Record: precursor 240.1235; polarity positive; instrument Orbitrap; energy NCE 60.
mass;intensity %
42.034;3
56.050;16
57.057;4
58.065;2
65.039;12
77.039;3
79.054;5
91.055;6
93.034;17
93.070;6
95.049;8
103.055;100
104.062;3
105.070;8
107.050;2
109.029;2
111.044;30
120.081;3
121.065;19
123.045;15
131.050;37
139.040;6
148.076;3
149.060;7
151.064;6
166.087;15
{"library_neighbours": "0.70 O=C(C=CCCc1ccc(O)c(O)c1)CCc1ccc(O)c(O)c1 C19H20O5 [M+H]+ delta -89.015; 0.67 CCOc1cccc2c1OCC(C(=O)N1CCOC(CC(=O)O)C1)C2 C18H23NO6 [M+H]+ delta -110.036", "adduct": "[M+H]+", "neutral_mass": "239.1158", "candidate_formulas": "C12H17NO4 (+1.9 ppm), C9H18FNO5 (-2.8 ppm), C13H13N5 (-3.6 ppm); 4 CHNOPSFCl formulas within 5 ppm", "formula": "C12H17NO4", "precursor_ion": "C12H18NO4+", "fragments": "166.087 C9H12NO2+, 131.050 C9H7O+, 123.045 C7H7O2+, 121.065 C8H9O+, 111.044 C6H7O2+, 103.055 C8H7+, 93.034 C6H5O+, 56.050 C3H6N+", "class": "Benzenoids > Benzene and substituted derivatives > Phenethylamines", "groups": "ester; phenol; primary amine; benzene ring", "smiles": "CCOC(=O)C(C)(N)Cc1ccc(O)c(O)c1", "name": "Methyldopate"}
